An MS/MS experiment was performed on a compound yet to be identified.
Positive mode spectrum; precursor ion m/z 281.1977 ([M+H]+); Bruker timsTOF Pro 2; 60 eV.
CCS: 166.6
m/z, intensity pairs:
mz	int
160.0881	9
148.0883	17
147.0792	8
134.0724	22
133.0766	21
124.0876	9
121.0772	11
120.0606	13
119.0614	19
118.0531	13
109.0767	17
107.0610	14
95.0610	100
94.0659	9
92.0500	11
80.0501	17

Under [M+H]+, neutral M equals 281.1977 - 1.0073 = 280.1904 Da.
Searched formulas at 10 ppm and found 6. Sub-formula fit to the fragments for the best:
C14H24N4O2 +1.8 ppm, 93%
C9H25ClN8 +4.8 ppm, 0%
C13H28O6 +6.5 ppm, 0%
In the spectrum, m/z 95.0610 is attributed to C5H7N2+ from C14H24N4O2, which C13H28O6 cannot reproduce.
We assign C14H24N4O2, which fits the MS/MS peaks best (+1.8 ppm; RDBE = 5).
Which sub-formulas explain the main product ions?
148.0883 C8H10N3+, loss of C6H15NO2
134.0724 C7H8N3+, loss of C7H17NO2
133.0766 C8H9N2+, loss of C6H16N2O2
119.0614 C7H7N2+, loss of C7H18N2O2
118.0531 C7H6N2+, loss of C7H19N2O2
109.0767 C6H9N2+, loss of C8H16N2O2
107.0610 C6H7N2+, loss of C8H18N2O2
95.0610 C5H7N2+, loss of C9H18N2O2
80.0501 C5H6N+, loss of C9H19N3O2
Annotated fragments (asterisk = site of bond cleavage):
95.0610 *C(*)c1ccnn1C
Solution: (5R,6R)-5-[(1-methoxybutan-2-yl)amino]-6-(1-methyl-1H-pyrazol-5-yl)piperidin-2-one (C14H24N4O2), SMILES CCC(COC)NC1CCC(=O)NC1c1ccnn1C.
